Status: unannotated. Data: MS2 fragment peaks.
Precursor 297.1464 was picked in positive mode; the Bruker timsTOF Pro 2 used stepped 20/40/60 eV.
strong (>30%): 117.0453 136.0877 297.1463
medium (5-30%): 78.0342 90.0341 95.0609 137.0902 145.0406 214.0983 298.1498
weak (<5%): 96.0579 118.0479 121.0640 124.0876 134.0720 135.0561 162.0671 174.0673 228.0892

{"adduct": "[M+H]+", "formula": "C15H16N6O", "smiles": "Cc1nc(C2CCCN2C(=O)c2ccc(C#N)c(C)n2)n[nH]1"}
